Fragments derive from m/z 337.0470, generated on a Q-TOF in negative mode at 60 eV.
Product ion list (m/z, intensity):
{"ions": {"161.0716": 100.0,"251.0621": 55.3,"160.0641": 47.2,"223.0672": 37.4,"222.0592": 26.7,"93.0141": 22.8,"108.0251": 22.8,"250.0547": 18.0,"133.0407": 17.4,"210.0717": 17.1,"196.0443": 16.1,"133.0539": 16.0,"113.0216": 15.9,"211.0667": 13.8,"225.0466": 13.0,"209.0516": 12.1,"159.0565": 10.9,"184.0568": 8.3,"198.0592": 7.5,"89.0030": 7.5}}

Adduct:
[M-H]-
Candidate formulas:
C15H12F2N2O3S (+1.8 ppm), C16H15ClO6 (-4.3 ppm), C9H13F2N6O2PS (+4.8 ppm), C10H16ClF4N2O2P (-9.3 ppm), C12H8F2N6O4 (-9.6 ppm); 124 CHNOPSFCl formulas within 10 ppm
Candidate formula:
C15H12F2N2O3S
What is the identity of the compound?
2,4-difluoro-N-(2-oxo-1,2,3,4-tetrahydroquinolin-6-yl)benzene-1-sulfonamide
Which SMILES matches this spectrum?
c1c(NS(=O)(=O)c2ccc(F)cc2F)ccc2c1CCC(=O)N2
